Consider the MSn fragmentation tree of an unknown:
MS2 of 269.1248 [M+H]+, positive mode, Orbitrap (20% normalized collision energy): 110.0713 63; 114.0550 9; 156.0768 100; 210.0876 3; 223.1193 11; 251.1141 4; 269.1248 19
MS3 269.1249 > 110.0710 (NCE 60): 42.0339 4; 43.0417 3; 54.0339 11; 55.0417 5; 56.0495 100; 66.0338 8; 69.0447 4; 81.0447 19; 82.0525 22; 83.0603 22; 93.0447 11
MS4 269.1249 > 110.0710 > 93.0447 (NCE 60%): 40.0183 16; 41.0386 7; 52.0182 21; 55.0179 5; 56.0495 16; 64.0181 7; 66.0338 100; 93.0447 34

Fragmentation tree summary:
C11H17N4O4+ -(C6H9NO4)-> C5H8N3+ -(H3N)-> C5H5N2+
- Identify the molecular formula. C11H16N4O4
- What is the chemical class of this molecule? Organic acids and derivatives > Peptidomimetics > Hybrid peptides
- Which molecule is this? Acetylcarnosine
- Give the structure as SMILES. CC(=O)NCCC(=O)NC(Cc1cnc[nH]1)C(=O)O
